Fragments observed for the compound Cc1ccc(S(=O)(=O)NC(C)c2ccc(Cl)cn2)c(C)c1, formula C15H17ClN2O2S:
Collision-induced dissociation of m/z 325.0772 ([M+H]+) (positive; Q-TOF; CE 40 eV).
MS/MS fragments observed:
5-30%: m/z 104.051 [C7H6N+] / 105.071 [C8H9+] / 111.996 [C5H3ClN+]
>30%: m/z 140.027 [C7H7ClN+]
